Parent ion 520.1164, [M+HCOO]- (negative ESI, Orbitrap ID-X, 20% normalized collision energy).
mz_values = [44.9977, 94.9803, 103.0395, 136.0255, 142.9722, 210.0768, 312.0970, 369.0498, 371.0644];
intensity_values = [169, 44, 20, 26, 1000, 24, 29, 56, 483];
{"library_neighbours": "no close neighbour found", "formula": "C20H30ClN3O2S3", "fragments": "371.0644 C16H20ClN2O2S2-, 369.0498 C16H18ClN2O2S2-, 142.9722 C6H4ClS-", "smiles": "C(Sc1ccc(Cl)cc1)C(=O)N1CCC(C(=O)NCCSSCCN(C)C)CC1", "name": "6H05"}
